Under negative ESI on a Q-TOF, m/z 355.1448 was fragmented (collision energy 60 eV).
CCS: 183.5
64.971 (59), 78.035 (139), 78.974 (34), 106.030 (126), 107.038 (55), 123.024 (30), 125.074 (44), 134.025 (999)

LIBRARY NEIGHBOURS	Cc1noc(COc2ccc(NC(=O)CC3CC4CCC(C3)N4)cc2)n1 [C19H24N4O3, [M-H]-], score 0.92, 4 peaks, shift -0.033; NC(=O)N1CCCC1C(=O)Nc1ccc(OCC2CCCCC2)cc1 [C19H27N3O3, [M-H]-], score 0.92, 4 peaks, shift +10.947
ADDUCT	[M-H]-
CANDIDATE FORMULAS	C15H21F5N2O2 (-0.7 ppm), C15H24N4O4S (+0.7 ppm), C17H31Cl2FS (+3.7 ppm), C15H29FO4S2 (+8.3 ppm), C18H26ClFN2S (+8.8 ppm); 66 CHNOPSFCl formulas within 10 ppm
FORMULA	C15H24N4O4S
SMILES	COc1ccc(NC(=O)CN2CCN(S(=O)(=O)N(C)C)CC2)cc1
NAME	2-[4-(dimethylsulfamoyl)piperazin-1-yl]-N-(4-methoxyphenyl)acetamide
